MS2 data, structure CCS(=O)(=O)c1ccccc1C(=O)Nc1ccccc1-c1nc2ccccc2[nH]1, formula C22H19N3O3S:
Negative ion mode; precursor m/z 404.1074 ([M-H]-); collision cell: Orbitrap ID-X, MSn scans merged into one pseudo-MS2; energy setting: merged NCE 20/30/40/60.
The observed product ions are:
large (> 30 %) at m/z 195.0120 [C9H7O3S-], 208.0877 [C13H10N3-], 234.0672 [C14H8N3O-].
medium (5–30 %) at m/z 63.9620 [O2S-], 141.0458, 191.0614 [C13H7N2-], 404.1068 [C22H18N3O3S-].
small (≤ 5 %) at m/z 40.0191, 103.0554, 115.0302 [C7H3N2-], 131.0615, 165.0457.
